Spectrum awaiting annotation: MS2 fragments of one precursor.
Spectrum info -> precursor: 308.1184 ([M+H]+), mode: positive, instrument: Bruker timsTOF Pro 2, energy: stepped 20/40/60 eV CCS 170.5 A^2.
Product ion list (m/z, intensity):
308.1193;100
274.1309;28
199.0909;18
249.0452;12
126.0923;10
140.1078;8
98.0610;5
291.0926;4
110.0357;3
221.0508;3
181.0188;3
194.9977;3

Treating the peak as [M+H]+ leaves a neutral of 308.1184 - 1.0073 = 307.1111 Da.
Formula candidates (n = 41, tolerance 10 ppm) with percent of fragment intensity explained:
C11H22N3O3PS -2.7 ppm, 84%
C13H17N5O2S +2.7 ppm, 100%
C8H18ClN9S +5.5 ppm, 100%
C8H17F4N5OS +6.9 ppm, 93%
C12H21NO6S +7.1 ppm, 81%
Coverage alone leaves C13H17N5O2S and C8H18ClN9S tied. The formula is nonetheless C13H17N5O2S (+2.7 ppm, RDBE 8).
How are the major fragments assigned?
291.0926 C13H15N4O2S+, loss of ammonia (H3N)
249.0452 C10H9N4O2S+, loss of C3H9N
221.0508 C9H9N4OS+, loss of C4H9NO
181.0188 C6H5N4OS+, loss of C7H13NO
140.1078 C8H14NO+, loss of C5H4N4OS
126.0923 C7H12NO+, loss of C6H6N4OS
98.0610 C5H8NO+, loss of C8H10N4OS
Substructure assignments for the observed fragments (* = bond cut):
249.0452 *CC(CNc1nnc(-c2ccon2)s1)CC(*)=O
221.0508 *CC(C*)CNc1nnc(-c2ccon2)s1
181.0188 *CNc1nnc(-c2ccon2)s1
140.1078 *CC1CC(=O)N(CCC)C1
Final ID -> C1C(=O)N(CCC)CC1CNc1nnc(-c2ccon2)s1 | C13H17N5O2S
